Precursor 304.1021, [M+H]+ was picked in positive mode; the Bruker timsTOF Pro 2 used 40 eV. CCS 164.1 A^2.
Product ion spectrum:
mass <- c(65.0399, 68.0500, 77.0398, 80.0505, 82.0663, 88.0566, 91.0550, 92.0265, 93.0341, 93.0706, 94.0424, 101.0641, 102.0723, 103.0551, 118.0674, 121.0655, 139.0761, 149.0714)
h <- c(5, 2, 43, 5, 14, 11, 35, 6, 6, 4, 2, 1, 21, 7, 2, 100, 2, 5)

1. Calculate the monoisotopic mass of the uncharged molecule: 303.0941
2. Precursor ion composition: C13H19FNO4S+
3. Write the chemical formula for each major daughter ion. 103.0551 C5H8FO+; 102.0723 C5H9FN+; 93.0706 C4H10FO+; 91.0550 C4H8FO+; 88.0566 C4H7FN+; 82.0663 C5H8N+
4. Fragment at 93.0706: C4H10FO+
5. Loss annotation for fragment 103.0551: C8H11NO3S
6. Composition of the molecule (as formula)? C13H18FNO4S
7. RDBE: 5
8. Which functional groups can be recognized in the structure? alcohol, sulfonamide, benzene ring, pyrrolidine
9. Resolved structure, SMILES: CCOc1cccc(S(=O)(=O)N2CC(F)CC2CO)c1
